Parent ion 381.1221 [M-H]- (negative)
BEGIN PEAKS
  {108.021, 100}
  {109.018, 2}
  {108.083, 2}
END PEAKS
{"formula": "C14H21F3N4O3S", "fragments": "108.021 C4H2N3O-", "name": "N-[1-(2-methanesulfonylethyl)-1H-pyrazol-3-yl]-2,2-dimethyl-3-(trifluoromethyl)pyrrolidine-1-carboxamide", "smiles": "CC1(C)C(C(F)(F)F)CCN1C(=O)Nc1ccn(CCS(C)(=O)=O)n1", "instrument": "Bruker timsTOF Pro 2", "collision_energy": "40 eV", "ccs": "187.9"}
